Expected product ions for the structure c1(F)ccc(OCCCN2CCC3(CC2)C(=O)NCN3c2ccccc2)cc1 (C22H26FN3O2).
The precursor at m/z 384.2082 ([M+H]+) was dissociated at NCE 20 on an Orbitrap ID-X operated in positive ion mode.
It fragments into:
98.0601 587
106.0653 98
112.0758 24
138.0914 40
141.1024 264
250.1242 152
279.1508 999
384.2084 494
